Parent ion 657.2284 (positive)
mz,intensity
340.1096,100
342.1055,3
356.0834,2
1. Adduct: [2M+Na]+
2. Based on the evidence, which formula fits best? C16H19N3O2S
3. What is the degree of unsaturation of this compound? 9
4. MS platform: Bruker timsTOF Pro 2
5. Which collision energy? 20 eV
6. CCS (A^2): 251.3
